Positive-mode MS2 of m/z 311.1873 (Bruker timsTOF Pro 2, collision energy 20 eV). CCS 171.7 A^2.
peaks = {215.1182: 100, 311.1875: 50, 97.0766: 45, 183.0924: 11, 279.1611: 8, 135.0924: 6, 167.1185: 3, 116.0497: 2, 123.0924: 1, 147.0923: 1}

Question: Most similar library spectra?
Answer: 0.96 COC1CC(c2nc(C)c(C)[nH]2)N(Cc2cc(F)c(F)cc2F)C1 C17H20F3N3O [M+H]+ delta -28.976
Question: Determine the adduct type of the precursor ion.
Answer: [M+H]+
Question: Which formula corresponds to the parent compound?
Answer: C18H22N4O
Question: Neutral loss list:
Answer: CH4O (methanol) to 279.1611
Question: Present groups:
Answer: methoxy, tertiary amine, nitrile, benzene ring, pyrrolidine, imidazole
Question: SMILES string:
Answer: COC1CC(c2nc(C)c(C)[nH]2)N(Cc2ccc(C#N)cc2)C1
